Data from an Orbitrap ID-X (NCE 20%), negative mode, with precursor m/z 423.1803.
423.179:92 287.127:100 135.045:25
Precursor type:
[M-H]-
neutral_monoisotopic_mass:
424.1886
Possible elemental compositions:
C11H22F6N10O (-1.5 ppm), C25H28O6 (-2.4 ppm), C19H32ClF2N2O2P (+4.2 ppm), C18H34ClN2O5P (-4.3 ppm), C19H26F2N6OS (+4.5 ppm); 72 CHNOPSFCl formulas within 5 ppm
What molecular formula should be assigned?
C25H28O6
Formula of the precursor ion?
C25H27O6-
Assigned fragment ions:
287.127 C17H19O4-; 135.045 C8H7O2-
Class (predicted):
Flavonoids / Flavans
What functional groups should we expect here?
ketone; phenol; benzene ring; prenyl
Propose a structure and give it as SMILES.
CC(C)=CCc1c(O)c(CC=C(C)C)c2c(c1O)C(=O)CC(c1cc(O)cc(O)c1)O2
Name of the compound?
Monotesone B
